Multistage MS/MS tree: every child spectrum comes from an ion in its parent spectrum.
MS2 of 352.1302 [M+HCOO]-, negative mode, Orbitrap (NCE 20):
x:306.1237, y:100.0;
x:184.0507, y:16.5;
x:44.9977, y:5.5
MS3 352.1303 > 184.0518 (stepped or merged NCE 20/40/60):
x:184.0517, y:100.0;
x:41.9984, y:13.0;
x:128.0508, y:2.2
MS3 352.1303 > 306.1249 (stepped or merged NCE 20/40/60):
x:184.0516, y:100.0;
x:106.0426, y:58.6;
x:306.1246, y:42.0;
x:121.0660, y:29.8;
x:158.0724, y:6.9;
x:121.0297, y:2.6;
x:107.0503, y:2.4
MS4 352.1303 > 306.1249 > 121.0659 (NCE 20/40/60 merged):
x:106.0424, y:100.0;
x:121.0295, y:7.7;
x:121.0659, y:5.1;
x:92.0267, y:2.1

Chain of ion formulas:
C19H18N3O4- -(C9H12O3)-> C10H6N3O-
C19H18N3O4- -(CH2O2)-> C18H16N3O2- -(C10H7N3O)-> C8H9O-
Deduce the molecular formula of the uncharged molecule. C18H17N3O2. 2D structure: c1cc(CC(=O)Nc2ccc(-c3ccn[nH]3)cc2)cc(OC)c1.
